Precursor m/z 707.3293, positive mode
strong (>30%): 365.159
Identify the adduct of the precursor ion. [2M+Na]+
Neutral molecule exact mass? 342.1692
Molecular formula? C18H22N4O3
Which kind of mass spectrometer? Bruker timsTOF Pro 2
Which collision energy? 40 eV
Collision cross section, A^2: 254.0
